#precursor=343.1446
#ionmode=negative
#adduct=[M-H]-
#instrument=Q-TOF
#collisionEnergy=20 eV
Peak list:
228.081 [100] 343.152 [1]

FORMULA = C14H24N4O4S
SMILES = CCC(CO)NC(=O)Nc1ccc(S(=O)(=O)NC(C)(C)C)cn1
